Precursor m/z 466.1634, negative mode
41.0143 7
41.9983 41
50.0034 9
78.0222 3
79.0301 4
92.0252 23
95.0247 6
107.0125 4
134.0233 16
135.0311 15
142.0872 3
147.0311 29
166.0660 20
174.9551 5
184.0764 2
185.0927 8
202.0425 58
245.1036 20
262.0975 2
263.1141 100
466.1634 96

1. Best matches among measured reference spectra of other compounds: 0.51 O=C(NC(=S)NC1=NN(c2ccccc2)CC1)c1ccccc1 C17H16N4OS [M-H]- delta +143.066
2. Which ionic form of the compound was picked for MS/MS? [M-H]-
3. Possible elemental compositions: C15H32Cl2FN5O6 (-1.5 ppm), C16H27ClFN7O6 (+2.4 ppm), C18H33ClF3NO5S (-2.8 ppm), C24H26ClN5O3 (-3.7 ppm), C33H22FNO (+4.6 ppm); 122 CHNOPSFCl formulas within 5 ppm
4. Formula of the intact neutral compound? C24H26ClN5O3
5. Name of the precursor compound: Citarinostat
6. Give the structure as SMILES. O=C(CCCCCCNC(=O)c1cnc(N(c2ccccc2)c2ccccc2Cl)nc1)NO
7. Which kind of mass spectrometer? Orbitrap ID-X, MSn scans merged into one pseudo-MS2
8. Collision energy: stepped or merged NCE 20/30/40/60
